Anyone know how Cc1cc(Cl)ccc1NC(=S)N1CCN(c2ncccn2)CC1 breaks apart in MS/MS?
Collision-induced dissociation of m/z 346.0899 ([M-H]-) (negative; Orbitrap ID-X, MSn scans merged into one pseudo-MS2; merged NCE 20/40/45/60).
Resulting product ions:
41.0144 31
67.0301 5
92.0254 4 C4H2N3-
94.0409 100 C4H4N3-
108.0565 3 C5H6N3-
134.0722 4 C7H8N3-
163.0984 80 C8H11N4-
181.9834 14 C8H5ClNS-
346.0889 96 C16H17ClN5S-
